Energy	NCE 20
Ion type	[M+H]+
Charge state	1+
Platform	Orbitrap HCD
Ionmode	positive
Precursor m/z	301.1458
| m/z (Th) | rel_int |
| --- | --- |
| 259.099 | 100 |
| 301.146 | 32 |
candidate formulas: C12H22F2O6 (+0.3 ppm), C16H17FN4O (-0.4 ppm), C16H25FS2 (+1.2 ppm), C13H26F2OS2 (-2.6 ppm), C18H21ClN2 (-2.7 ppm); 17 CHNOPSFCl formulas within 5 ppm
formula: C16H17FN4O
fragments: 259.099 C13H12FN4O+
smiles: Cc1nnc(OC(C)C)c2nn(-c3ccccc3F)c(C)c12
